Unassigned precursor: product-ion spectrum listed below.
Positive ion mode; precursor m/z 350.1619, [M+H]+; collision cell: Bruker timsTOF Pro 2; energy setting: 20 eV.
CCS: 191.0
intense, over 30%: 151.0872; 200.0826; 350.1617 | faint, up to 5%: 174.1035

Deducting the [M+H]+ adduct from the precursor gives 350.1619 - 1.0073 = 349.1546 Da.
55 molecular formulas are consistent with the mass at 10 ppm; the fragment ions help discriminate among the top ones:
C14H22F3N5S -0.5 ppm, 100%
C16H20FN5O3 -1.1 ppm, 100%
C19H19N5O2 +2.1 ppm, 100%
C14H20ClN9 +4.6 ppm, 100%
Explained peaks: C19H19N5O2 ties C14H20ClN9. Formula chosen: C19H19N5O2 (+2.1 ppm, RDBE 13).
Formulas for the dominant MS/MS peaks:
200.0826 C11H10N3O+, loss of C8H10N2O
174.1035 C10H12N3+, loss of C9H8N2O2
151.0872 C8H11N2O+, loss of C11H9N3O
So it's CC(=O)Nc1ccc(NC(=O)Nc2nn(-c3ccccc3)cc2C)cc1, which fits C19H19N5O2.
